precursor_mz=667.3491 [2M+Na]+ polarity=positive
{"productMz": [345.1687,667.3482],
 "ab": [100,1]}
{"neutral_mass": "322.1794", "formula": "C19H22N4O", "instrument": "Bruker timsTOF Pro 2", "collision_energy": "stepped 20/40/60 eV", "ccs": "260.0"}
